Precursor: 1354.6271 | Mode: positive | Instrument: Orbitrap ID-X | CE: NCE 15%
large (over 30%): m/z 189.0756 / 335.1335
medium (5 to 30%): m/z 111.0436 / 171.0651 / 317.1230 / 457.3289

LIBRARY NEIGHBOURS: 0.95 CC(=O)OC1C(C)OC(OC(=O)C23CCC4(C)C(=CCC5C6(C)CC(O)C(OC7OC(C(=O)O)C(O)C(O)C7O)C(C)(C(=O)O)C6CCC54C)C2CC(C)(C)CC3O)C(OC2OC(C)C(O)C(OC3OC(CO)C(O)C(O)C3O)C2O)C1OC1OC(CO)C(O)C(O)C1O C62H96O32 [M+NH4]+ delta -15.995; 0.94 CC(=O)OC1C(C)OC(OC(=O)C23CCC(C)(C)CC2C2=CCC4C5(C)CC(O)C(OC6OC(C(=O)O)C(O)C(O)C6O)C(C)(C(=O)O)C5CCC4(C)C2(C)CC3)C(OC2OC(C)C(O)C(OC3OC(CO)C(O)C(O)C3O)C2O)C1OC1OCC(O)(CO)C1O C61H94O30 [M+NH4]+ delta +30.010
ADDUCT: [M+NH4]+
NEUTRAL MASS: 1336.5936
FORMULA: C62H96O31
FRAGMENTS: 335.1335 C14H23O9+, 317.1230 C14H21O8+, 189.0756 C8H13O5+
CLASS: Prenol lipids / Terpene glycosides
NP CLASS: Terpenoids > Triterpenoids
GROUPS: carboxylic acid, ester, alcohol, glycoside
NAME: Herniariasaponin 3
SMILES: CC(=O)OC1C(C)OC(OC(=O)C23CCC(C)(C)CC2C2=CCC4C5(C)CC(O)C(OC6OC(C(=O)O)C(O)C(O)C6O)C(C)(C(=O)O)C5CCC4(C)C2(C)CC3)C(OC2OC(C)C(O)C(OC3OC(CO)C(O)C(O)C3O)C2O)C1OC1OC(CO)C(O)C(O)C1O
REPORTED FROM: Herniaria glabra
